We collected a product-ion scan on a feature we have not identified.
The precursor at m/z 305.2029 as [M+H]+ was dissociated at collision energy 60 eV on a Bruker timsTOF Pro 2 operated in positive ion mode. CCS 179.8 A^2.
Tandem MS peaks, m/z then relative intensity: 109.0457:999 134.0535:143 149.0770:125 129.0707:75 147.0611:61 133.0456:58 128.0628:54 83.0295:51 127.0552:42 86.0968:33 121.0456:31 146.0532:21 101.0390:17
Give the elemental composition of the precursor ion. C18H26FN2O+. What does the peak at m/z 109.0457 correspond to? C7H6F+. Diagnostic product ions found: 109.0457 = fluorobenzyl. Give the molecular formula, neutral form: C18H25FN2O. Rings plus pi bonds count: 7. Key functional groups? amide; secondary amine; benzene ring; piperidine; aryl fluoride. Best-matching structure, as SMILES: CC(NC1CC(c2ccc(F)cc2)C1)C(=O)N1CCCCC1.
